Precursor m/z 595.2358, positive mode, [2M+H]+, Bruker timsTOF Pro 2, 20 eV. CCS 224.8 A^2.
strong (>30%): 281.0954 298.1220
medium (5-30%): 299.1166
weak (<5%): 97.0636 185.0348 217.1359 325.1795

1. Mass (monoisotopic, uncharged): 297.1147
2. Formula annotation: C13H19N3O3S
3. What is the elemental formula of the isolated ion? C26H39N6O6S2+
4. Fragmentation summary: 298.1220 C13H20N3O3S+, 281.0954 C13H17N2O3S+
5. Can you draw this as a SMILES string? CNc1ccc(S(N)(=O)=O)cc1NC(=O)C1CC1(C)C
